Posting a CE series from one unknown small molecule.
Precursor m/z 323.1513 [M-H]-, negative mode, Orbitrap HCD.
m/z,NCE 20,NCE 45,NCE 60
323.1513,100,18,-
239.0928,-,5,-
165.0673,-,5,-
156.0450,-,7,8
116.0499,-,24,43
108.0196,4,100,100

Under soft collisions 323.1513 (C18H19N4O2-) leads; under hard collisions 108.0196 (C4H2N3O-) leads.
1. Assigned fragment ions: 108.0196 C4H2N3O-
2. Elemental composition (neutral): C18H20N4O2
3. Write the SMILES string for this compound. O=C(Cn1ccc2ccccc21)Nc1cnn(C2CCOCC2)c1
